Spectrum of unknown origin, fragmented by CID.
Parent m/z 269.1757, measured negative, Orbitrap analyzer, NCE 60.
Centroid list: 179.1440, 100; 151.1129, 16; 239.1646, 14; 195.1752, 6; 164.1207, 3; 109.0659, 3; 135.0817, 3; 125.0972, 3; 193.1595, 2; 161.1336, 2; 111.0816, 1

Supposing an [M-H]- ion, M works out to 269.1757 + 1.0073 = 270.1830 Da.
2 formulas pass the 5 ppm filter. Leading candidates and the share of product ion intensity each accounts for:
C15H26O4 -0.5 ppm, 100%
C16H27FS +4.5 ppm, 1%
Annotation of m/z 179.1440 as C12H19O- requires C15H26O4; C16H27FS cannot supply it.
On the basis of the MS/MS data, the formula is C15H26O4 (-0.5 ppm; 3 rings and double bonds).
Annotated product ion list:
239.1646 C14H23O3-, loss of formaldehyde (CH2O)
195.1752 C13H23O-, loss of C2H2O3
179.1440 C12H19O-, loss of C3H6O3
164.1207 C11H16O-, loss of C4H9O3
151.1129 C10H15O-, loss of C5H10O3
Note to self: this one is CC1CCC2C(C)(C)CC(C)(CO)C2(O)C1C(=O)O, C15H26O4.
Remember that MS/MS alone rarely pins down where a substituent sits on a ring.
